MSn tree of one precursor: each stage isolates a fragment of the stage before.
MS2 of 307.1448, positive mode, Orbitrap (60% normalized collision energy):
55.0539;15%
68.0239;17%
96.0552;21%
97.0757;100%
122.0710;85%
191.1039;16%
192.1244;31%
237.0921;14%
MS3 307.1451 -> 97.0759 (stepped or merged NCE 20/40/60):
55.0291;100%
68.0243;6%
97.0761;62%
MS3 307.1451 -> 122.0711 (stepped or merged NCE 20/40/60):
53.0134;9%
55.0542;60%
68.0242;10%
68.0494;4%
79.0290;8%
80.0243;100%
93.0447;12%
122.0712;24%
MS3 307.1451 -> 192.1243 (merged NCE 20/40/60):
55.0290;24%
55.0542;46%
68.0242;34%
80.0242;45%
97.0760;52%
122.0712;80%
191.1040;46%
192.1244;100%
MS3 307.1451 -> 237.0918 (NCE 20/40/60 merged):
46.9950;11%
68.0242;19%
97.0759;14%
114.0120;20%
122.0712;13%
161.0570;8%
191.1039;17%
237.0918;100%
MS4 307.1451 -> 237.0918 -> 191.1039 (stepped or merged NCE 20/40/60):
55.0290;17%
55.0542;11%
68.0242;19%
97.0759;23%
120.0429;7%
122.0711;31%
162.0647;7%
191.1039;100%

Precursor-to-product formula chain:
C12H19N8S+ -(C3H5N3S)-> C9H14N5+
adduct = [M+H]+
formula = C12H18N8S
smiles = n1c(NCC)nc(N2CCCC2)nc1-n1cnc(SC)n1
name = N-ETHYL-4-[3-(METHYLSULFANYL)-1H-1,2,4-TRIAZOL-1-YL]-6-(PYRROLIDIN-1-YL)-1,3,5-TRIAZIN-2-AMINE
